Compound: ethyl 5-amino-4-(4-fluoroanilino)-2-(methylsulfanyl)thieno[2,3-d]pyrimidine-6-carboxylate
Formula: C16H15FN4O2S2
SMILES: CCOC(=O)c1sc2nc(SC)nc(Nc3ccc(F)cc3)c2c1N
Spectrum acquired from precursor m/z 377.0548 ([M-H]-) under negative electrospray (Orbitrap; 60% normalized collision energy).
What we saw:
Abundant, >30%: [255.0141 [C12H4FN4S-], 256.0219 [C9H10N3O2S2-]]
Less abundant, 5-30%: [57.9751, 102.0092, 103.0170, 222.0341 [C9H8N3O2S-], 276.0065 [C12H7FN3S2-], 303.0176 [C13H8FN4S2-]]
